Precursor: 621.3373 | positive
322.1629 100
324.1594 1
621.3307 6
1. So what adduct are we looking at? [2M+Na]+
2. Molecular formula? C15H25NO5
3. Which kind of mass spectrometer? Bruker timsTOF Pro 2
4. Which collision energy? 20 eV
5. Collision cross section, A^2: 224.6
